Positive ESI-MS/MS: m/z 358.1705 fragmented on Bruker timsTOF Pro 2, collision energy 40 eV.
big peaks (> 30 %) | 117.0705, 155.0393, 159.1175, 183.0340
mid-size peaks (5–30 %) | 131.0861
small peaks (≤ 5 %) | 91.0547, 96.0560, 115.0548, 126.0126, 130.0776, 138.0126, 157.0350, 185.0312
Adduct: [M+H]+
Formula: C18H23N5OS
Fragments: 183.0340 C6H7N4OS+, 159.1175 C12H15+, 155.0393 C5H7N4S+, 131.0861 C10H11+, 117.0705 C9H9+
Diagnostic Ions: 91.0547 = benzyl/tropylium
Groups: amide; thioether; benzene ring; pyrimidine
Smiles: CC(NC(=O)CSc1nc(N)cc(N)n1)c1ccc2c(c1)CCCC2
